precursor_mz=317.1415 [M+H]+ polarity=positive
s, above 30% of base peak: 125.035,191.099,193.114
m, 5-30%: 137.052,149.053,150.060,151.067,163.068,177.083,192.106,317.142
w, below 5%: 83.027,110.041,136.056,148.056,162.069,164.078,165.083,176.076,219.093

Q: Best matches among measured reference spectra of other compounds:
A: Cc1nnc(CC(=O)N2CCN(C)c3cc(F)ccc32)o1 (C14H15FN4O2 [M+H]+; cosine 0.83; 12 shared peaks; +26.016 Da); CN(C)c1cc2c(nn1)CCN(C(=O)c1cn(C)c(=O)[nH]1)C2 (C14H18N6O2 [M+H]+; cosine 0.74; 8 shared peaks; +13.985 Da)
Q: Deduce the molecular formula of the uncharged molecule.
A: C16H17FN4O2
Q: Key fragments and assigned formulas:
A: 193.114 C11H14FN2+, 192.106 C11H13FN2+, 191.099 C11H12FN2+, 163.068 C9H8FN2+, 151.067 C8H8FN2+, 150.060 C8H7FN2+, 149.053 C8H6FN2+, 125.035 C5H5N2O2+
Q: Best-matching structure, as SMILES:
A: Cc1nnc(CC(=O)N2CCN(C3CC3)c3ccc(F)cc32)o1
Q: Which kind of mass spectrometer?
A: Bruker timsTOF Pro 2
Q: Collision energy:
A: stepped 20/40/60 eV
Q: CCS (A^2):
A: 166.9
